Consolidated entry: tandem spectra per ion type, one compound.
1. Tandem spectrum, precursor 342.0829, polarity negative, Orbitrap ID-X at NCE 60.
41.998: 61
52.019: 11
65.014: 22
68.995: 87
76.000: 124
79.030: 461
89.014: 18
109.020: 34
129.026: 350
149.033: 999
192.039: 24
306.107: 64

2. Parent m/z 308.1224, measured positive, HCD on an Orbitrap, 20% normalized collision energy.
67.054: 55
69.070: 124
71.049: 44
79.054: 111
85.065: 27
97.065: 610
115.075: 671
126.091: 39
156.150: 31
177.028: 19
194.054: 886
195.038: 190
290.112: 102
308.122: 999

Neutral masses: 307.1135 from 342.0829 as [M+Cl]-, 307.1151 from 308.1224 as [M+H]+.
Question: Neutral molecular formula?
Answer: C12H16F3N3O3
Question: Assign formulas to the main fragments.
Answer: from the [M+Cl]- precursor, 306.107 C12H15F3N3O3-; 149.033 C5H4F3N2-; 129.026 C5H3F2N2-; 79.030 C4H3N2-; 68.995 CF3-
Question: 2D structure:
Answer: Cc1c(C(=O)NC2(CCO)CCOC2)n[nH]c1C(F)(F)F
